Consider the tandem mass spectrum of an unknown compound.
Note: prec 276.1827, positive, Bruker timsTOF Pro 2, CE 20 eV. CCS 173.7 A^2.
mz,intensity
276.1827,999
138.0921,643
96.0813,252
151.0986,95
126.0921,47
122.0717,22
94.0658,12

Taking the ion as [M+H]+, the neutral mass is 276.1827 - 1.0073 = 275.1754 Da.
There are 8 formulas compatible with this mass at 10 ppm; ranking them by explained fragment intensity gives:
C14H21N5O +3.0 ppm, 100%
C11H22FN5O2 -1.2 ppm, 98%
C12H26N3O2P -3.1 ppm, 98%
Tie-break: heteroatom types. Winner C14H21N5O (+3.0 ppm, RDBE 7); runner-up C11H22FN5O2 needs more element kinds.
Here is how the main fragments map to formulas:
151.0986 C7H11N4+, loss of C7H11NO
138.0921 C8H12NO+, loss of C6H10N4
126.0921 C7H12NO+, loss of C7H10N4
96.0813 C6H10N+, loss of C8H12N4O
Structural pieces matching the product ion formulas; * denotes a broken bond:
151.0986 *CNC1CCc2ncnn2C1
138.0921 *Cc1ncc(C(C)(C)C)o1
126.0921 *c1ncc(C(C)(C)C)o1
Our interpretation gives N-[(5-tert-butyl-1,3-oxazol-2-yl)methyl]-5H,6H,7H,8H-[1,2,4]triazolo[1,5-a]pyridin-6-amine (C14H21N5O): CC(C)(C)c1cnc(CNC2CCc3ncnn3C2)o1
